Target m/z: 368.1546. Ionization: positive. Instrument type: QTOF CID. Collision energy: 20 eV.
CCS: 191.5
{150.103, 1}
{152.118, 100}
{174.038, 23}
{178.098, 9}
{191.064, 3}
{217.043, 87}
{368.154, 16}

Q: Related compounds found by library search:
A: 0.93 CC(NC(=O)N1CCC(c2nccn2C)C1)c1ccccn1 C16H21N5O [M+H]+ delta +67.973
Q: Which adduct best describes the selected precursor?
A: [M+H]+
Q: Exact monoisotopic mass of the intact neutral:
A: 367.1467
Q: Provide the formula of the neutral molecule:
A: C19H21N5OS
Q: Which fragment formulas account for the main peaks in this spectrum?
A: 217.043 C11H9N2OS+; 174.038 C10H8NS+; 152.118 C8H14N3+
Q: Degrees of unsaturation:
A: 12
Q: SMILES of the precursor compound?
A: O=C(NCc1csc(-c2ccccc2)n1)N1CCC(c2ccn[nH]2)CC1
